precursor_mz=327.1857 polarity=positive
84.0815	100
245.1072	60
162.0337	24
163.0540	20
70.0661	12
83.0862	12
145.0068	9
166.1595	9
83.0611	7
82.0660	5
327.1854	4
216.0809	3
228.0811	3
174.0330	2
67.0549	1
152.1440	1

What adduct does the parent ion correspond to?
[M+H]+
Formula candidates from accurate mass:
C15H23F5N2 (+0.9 ppm), C15H26N4O2S (+2.4 ppm), C10H27ClN8S (+5.0 ppm), C15H23FN4O3 (+9.2 ppm); 31 CHNOPSFCl formulas within 10 ppm
Which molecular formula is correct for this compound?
C15H26N4O2S
What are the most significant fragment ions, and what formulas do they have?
245.1072 C9H17N4O2S+; 166.1595 C11H20N+; 145.0068 C4H5N2O2S+; 84.0815 C5H10N+; 83.0862 C6H11+; 83.0611 C4H7N2+; 82.0660 C5H8N+; 70.0661 C4H8N+
Proposed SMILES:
Cn1nccc1S(=O)(=O)NCC1CCCN1C1CCCCC1
MS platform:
Bruker timsTOF Pro 2
Collision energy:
40 eV
CCS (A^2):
175.4
